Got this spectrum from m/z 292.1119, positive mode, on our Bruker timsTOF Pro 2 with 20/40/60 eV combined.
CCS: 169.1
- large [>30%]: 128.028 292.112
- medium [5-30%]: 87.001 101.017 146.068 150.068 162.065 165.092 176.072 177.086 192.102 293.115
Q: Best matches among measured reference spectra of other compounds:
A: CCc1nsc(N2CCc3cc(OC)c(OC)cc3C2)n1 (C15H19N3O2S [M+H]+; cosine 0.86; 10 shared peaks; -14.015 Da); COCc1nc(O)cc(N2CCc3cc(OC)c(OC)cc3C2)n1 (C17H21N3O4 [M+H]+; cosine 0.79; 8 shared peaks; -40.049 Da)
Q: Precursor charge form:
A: [M+H]+
Q: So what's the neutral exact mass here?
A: 291.1041
Q: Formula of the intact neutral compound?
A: C14H17N3O2S
Q: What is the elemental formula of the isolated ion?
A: C14H18N3O2S+
Q: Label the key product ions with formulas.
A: 192.102 C11H14NO2+, 165.092 C10H13O2+, 128.028 C4H6N3S+
Q: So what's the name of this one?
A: 6,7-dimethoxy-2-(3-methyl-1,2,4-thiadiazol-5-yl)-1,2,3,4-tetrahydroisoquinoline
Q: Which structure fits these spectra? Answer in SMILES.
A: COc1cc2c(cc1OC)CN(c1nc(C)ns1)CC2
